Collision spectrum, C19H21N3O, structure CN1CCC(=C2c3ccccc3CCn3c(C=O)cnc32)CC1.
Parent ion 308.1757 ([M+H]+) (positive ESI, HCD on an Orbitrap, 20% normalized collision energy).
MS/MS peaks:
Large (> 30 %) | 265.134 [C17H17N2O+], 277.134 [C18H17N2O+], 308.176 [C19H22N3O+]
Small (≤ 5 %) | 44.050 [C2H6N+], 69.070 [C5H9+]
